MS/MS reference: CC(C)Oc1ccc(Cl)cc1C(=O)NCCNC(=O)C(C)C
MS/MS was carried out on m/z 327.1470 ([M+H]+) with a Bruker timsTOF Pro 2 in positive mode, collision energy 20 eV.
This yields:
strong (>30%): 114.092 [C6H12NO+] 131.119 [C6H15N2O+] 197.042 198.033 [C9H9ClNO2+] 215.059 [C9H12ClN2O2+] 285.100 [C13H18ClN2O3+]
medium (5-30%): 327.147 [C16H24ClN2O3+]
